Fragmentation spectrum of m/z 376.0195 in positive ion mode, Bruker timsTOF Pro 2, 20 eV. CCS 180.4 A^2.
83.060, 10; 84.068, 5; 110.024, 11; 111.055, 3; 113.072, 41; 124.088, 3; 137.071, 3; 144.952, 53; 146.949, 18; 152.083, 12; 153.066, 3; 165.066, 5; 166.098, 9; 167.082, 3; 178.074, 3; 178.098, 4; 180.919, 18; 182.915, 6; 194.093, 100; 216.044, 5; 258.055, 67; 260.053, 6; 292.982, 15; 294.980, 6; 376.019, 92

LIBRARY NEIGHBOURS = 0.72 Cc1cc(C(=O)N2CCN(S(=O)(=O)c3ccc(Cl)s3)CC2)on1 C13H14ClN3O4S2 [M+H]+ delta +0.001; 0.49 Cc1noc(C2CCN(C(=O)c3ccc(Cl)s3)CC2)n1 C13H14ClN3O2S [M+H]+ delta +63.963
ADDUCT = [M+H]+
FORMULA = C13H14ClN3O4S2
PRECURSOR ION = C13H15ClN3O4S2+
GROUPS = amide; sulfonamide; piperazine; thiophene; aryl chloride
SMILES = Cc1cc(C(=O)N2CCN(S(=O)(=O)c3ccc(Cl)s3)CC2)no1
NAME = 1-[(5-chlorothiophen-2-yl)sulfonyl]-4-(5-methyl-1,2-oxazole-3-carbonyl)piperazine
